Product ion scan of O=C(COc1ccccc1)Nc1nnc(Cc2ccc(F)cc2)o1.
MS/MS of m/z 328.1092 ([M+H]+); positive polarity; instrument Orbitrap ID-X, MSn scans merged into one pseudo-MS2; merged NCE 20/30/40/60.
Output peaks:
51.0229 / 13
57.0134 / 10
79.0540 / 12
83.0291 / 23
95.0489 / 17
107.0490 / 17
109.0447 / 100
177.0459 / 25
178.0776 / 12
194.0724 / 19
206.0725 / 66
328.1091 / 43
